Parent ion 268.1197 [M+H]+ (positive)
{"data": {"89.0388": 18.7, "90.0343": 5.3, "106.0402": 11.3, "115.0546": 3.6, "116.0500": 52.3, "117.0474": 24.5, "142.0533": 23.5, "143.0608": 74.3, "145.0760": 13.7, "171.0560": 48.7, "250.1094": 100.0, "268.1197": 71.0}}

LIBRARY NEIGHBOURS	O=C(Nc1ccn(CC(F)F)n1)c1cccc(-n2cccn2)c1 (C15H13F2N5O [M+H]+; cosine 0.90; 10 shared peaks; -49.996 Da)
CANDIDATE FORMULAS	C6H15ClFN9 (+0.5 ppm), C14H13N5O (+1.5 ppm), C11H14FN5O2 (-2.7 ppm); 16 CHNOPSFCl formulas within 10 ppm
FORMULA	C14H13N5O
FRAGMENTS	250.1094 C14H12N5+; 171.0560 C10H7N2O+; 143.0608 C9H7N2+; 142.0533 C9H6N2+; 89.0388 C7H5+
NEUTRAL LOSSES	H2O (water) to 250.1094
GROUPS	amide; benzene ring; pyrazole
SMILES	Cc1c[nH]nc1NC(=O)c1cccc(-n2cccn2)c1
NAME	N-(4-methyl-1H-pyrazol-3-yl)-3-(1H-pyrazol-1-yl)benzamide
INSTRUMENT	Bruker timsTOF Pro 2
COLLISION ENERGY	20/40/60 eV combined
CCS	165.1
